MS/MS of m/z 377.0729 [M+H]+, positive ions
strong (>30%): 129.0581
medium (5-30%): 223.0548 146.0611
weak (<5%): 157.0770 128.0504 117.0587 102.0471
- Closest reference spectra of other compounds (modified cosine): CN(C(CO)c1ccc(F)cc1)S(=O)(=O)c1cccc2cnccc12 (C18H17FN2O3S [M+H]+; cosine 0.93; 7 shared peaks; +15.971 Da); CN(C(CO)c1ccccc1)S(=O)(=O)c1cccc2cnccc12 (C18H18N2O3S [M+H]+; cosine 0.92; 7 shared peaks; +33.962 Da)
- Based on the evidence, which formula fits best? C18H17ClN2O3S
- Which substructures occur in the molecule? alcohol, sulfonamide, benzene ring, pyridine, aryl chloride
- Canonical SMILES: CN(C(CO)c1ccc(Cl)cc1)S(=O)(=O)c1cccc2cnccc12
- Instrument: Bruker timsTOF Pro 2
- Energy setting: 60 eV
- CCS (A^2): 183.8
